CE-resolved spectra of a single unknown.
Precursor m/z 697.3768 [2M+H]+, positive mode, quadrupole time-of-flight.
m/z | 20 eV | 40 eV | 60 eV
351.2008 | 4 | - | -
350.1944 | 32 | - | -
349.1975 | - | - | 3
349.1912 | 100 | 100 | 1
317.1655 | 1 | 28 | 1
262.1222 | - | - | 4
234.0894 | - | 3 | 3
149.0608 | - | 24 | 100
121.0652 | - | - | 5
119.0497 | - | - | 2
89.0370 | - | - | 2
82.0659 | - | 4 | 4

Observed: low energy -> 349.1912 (C22H25N2O2+) base peak; high energy -> 149.0608 (C9H9O2+) base peak.
Fragments: 349.1912 C22H25N2O2+; 317.1655 C21H21N2O+; 149.0608 C9H9O2+
Formula: C22H24N2O2
Smiles: COCc1cccc(C(=O)N2CCC(c3cc4ccccc4[nH]3)CC2)c1
Name: 2-{1-[3-(methoxymethyl)benzoyl]piperidin-4-yl}-1H-indole
